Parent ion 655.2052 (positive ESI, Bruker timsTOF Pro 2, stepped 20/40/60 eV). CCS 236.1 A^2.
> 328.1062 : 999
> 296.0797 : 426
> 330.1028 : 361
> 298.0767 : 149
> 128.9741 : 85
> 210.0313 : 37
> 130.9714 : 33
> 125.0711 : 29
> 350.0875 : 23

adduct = [2M+H]+
formula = C14H18ClN3O4
fragments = 328.1062 C14H19ClN3O4+; 296.0797 C13H15ClN3O3+; 210.0313 C10H9ClNO2+; 128.9741 C5H2ClO2+
smiles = COCCN1C(=O)NC2CN(C(=O)c3ccoc3Cl)CCC21
name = (3aR,7aS)-5-(2-chlorofuran-3-carbonyl)-1-(2-methoxyethyl)-octahydro-1H-imidazo[4,5-c]pyridin-2-one
